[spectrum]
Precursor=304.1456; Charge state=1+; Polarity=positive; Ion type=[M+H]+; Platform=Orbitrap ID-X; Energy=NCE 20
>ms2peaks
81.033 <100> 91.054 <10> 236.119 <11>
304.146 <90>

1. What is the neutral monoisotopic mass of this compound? 303.1372
2. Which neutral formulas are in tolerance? C13H22ClF4N (+2.1 ppm), C11H19ClFN7 (+2.9 ppm), C19H17N3O (+3.8 ppm); 14 CHNOPSFCl formulas within 5 ppm
3. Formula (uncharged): C19H17N3O
4. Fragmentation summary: 236.119 C15H14N3+; 91.054 C7H7+; 81.033 C5H5O+
5. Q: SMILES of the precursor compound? c1ccc(Cn2c(NCc3ccco3)nc3ccccc32)cc1
